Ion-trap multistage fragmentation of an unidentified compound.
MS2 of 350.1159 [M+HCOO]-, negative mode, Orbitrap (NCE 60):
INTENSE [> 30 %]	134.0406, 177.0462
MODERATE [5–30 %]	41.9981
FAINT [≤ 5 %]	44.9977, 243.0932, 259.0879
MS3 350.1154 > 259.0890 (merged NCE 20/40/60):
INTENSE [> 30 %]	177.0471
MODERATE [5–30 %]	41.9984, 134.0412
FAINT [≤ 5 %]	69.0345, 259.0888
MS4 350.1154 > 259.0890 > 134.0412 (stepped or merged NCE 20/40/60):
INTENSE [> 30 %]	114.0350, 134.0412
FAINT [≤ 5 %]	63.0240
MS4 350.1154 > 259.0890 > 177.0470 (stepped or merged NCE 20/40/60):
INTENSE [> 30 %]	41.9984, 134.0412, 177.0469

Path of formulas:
C16H17FN3O5- -(C2H5NO3)-> C14H12FN2O2- -(C6H7NO2)-> C8H5FN-
C16H17FN3O5- -(C2H5NO3)-> C14H12FN2O2- -(C5H6O)-> C9H6FN2O-
{"formula": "C15H16FN3O3", "smiles": "C(=O)(c1cc2c(F)cccc2[nH]1)N1CCC(O)(C(N)=O)CC1"}
